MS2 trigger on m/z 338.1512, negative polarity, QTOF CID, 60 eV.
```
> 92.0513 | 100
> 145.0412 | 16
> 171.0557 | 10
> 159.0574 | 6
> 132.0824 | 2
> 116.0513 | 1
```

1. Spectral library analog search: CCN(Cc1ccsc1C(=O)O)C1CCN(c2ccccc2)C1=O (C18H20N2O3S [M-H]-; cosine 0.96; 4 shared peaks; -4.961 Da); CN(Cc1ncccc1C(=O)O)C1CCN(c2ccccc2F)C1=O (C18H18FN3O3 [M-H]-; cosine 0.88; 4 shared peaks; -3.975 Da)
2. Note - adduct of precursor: [M-H]-
3. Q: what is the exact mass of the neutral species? 339.1583
4. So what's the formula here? C19H21N3O3
5. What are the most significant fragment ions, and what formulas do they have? 171.0557 C10H7N2O-, 159.0574 C9H7N2O-, 145.0412 C8H5N2O-, 92.0513 C6H6N-
6. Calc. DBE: 11
7. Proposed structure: CCN(Cc1ncccc1C(=O)O)C1CCN(c2ccccc2)C1=O
